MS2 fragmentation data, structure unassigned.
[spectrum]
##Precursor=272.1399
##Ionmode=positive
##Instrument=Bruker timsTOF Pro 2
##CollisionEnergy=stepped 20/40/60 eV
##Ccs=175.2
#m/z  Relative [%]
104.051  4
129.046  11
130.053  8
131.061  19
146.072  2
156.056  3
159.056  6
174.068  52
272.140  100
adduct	[M+H]+
formula	C15H17N3O2
name	N-[(1r,4r)-4-hydroxycyclohexyl]-1,7-naphthyridine-3-carboxamide
smiles	O=C(NC1CCC(O)CC1)c1cnc2cnccc2c1
